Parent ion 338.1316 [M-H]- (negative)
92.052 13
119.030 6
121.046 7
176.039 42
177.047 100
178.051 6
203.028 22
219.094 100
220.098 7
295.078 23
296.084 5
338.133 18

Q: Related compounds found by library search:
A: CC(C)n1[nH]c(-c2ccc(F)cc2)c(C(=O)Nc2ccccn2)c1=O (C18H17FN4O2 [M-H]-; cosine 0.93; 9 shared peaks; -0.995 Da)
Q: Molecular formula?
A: C19H18FN3O2
Q: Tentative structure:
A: CC(C)n1[nH]c(-c2ccc(F)cc2)c(C(=O)Nc2ccccc2)c1=O
Q: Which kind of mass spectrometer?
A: Bruker timsTOF Pro 2
Q: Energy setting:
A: 40 eV
Q: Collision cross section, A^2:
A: 185.1
